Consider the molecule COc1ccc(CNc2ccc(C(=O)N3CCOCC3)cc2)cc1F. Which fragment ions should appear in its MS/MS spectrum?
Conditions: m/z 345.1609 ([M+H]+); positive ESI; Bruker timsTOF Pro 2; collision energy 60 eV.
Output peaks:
strong [30-100%]: 139.056 [C8H8FO+]
medium [5-30%]: 105.034 [C7H5O+] 77.039
weak [0-5%]: 96.038 [C6H5F+] 109.046 [C7H6F+] 124.033 [C7H5FO+]
CCS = 188.9
